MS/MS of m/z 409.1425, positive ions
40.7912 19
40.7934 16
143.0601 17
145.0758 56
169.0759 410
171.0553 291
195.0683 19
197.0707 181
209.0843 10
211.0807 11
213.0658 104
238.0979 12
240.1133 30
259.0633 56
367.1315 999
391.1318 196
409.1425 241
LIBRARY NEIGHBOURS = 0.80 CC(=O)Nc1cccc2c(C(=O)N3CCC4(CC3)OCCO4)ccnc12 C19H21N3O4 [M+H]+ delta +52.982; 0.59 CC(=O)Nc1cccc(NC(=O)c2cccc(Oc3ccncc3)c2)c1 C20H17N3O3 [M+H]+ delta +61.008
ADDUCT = [M+H]+
FORMULA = C22H21ClN4O2
SMILES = CC(=O)Nc1cccc2c(C(=O)N3CCN(c4ccccc4Cl)CC3)ccnc12
NAME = N-{4-[4-(2-CHLOROPHENYL)PIPERAZINE-1-CARBONYL]QUINOLIN-8-YL}ACETAMIDE
INSTRUMENT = Orbitrap ID-X
COLLISION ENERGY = NCE 30%
